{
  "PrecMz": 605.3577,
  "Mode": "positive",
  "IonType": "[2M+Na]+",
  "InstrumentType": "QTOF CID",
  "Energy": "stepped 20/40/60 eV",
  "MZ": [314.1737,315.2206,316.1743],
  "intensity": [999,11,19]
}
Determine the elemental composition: C17H25NO3
What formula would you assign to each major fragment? 314.1737 C17H25NNaO3+
